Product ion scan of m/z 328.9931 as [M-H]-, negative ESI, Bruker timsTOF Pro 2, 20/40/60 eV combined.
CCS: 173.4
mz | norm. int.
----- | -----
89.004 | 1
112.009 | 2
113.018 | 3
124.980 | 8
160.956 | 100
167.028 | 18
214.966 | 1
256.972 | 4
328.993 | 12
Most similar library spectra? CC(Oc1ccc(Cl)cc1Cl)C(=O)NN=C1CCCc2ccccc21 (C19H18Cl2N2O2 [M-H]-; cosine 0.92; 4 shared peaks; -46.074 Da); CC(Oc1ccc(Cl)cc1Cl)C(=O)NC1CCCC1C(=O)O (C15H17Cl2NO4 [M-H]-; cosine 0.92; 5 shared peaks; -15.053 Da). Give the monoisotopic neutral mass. 329.9997. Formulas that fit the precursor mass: C10H6F4O8 (+1.5 ppm), C13H12Cl2N2O2S (+2.2 ppm), C10H3N8O4P (-3.4 ppm), C11H8ClF5N2S (-4.0 ppm); 116 CHNOPSFCl formulas within 10 ppm. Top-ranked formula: C13H12Cl2N2O2S. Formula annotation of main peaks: 167.028 C7H7N2OS-, 160.956 C6H3Cl2O-, 124.980 C6H2ClO-. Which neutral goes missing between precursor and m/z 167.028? C6H4Cl2O. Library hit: 2-(2,4-dichlorophenoxy)-N-(4-methyl-1,3-thiazol-5-yl)propanamide. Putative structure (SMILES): Cc1ncsc1NC(=O)C(C)Oc1ccc(Cl)cc1Cl.
